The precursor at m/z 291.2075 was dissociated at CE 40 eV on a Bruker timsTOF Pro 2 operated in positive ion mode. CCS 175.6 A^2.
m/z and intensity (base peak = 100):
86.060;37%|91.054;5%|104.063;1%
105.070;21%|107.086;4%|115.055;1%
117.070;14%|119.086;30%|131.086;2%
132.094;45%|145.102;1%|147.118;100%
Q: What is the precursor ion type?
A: [M+H]+
Q: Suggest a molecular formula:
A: C17H26N2O2
Q: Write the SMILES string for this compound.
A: CN(Cc1ccc(C(C)(C)C)cc1)C(=O)C1COCCN1
